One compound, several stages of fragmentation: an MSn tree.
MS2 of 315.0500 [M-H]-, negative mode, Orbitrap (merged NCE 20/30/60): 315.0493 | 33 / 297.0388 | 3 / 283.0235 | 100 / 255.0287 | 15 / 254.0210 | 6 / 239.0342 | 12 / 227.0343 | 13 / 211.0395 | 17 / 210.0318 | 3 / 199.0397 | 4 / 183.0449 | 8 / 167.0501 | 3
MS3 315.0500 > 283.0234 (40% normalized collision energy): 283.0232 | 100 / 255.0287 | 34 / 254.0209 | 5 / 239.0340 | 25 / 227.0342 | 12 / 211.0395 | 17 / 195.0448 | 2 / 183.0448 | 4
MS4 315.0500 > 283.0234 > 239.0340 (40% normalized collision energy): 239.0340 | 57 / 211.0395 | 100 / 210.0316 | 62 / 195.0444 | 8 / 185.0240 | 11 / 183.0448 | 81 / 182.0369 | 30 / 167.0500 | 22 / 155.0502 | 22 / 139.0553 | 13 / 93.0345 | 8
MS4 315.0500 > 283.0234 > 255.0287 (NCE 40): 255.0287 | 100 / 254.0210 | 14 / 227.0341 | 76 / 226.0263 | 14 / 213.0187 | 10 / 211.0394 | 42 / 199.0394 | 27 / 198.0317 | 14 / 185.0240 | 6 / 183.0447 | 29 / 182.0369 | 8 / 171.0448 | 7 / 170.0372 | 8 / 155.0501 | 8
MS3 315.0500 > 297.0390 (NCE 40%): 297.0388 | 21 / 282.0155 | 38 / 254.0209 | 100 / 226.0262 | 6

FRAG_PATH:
C16H11O7- -(CH4O)-> C15H7O6- -(CO2)-> C14H7O4-
C16H11O7- -(CH4O)-> C15H7O6- -(CO)-> C14H7O5-
C16H11O7- -(H2O)-> C16H9O6-
1. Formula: C16H12O7
2. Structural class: Anthracenes / Anthraquinones
3. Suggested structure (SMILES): COCc1c(O)cc2c(c1O)C(=O)c1c(O)cc(O)cc1C2=O
